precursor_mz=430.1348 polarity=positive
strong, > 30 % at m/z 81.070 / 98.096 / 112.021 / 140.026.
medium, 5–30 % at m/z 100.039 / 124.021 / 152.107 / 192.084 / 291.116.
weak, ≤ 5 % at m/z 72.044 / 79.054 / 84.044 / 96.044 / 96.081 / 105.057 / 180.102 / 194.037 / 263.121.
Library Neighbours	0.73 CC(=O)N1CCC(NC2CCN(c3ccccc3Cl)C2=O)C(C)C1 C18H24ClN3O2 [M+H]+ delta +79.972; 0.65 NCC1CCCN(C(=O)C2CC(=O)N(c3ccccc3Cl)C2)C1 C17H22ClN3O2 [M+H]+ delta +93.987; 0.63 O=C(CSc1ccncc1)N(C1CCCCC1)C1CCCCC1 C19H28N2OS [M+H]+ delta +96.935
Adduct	[M+H]+
Candidate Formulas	C28H16FN3O (-0.5 ppm), C22H24ClN3O2S (-0.6 ppm), C12H24F4N3O7P (-3.0 ppm), C21H29Cl2NO2S (-4.9 ppm); 110 CHNOPSFCl formulas within 5 ppm
Formula	C22H24ClN3O2S
Smiles	O=C(C1CC(=O)N(c2ccc(Cl)cc2)C1)N1CCC(CSc2ccccn2)CC1
Instrument	Orbitrap ID-X
Collision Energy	NCE 60%
